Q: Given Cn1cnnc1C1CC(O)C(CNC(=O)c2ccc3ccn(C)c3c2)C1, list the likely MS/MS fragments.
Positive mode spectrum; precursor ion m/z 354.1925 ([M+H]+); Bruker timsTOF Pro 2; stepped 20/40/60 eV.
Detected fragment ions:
high: 130.0657, 158.0608. mid: 103.0545, 336.1827, 354.1932. low: 77.0388, 128.0497, 162.1033, 179.1294.
CCS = 189.4
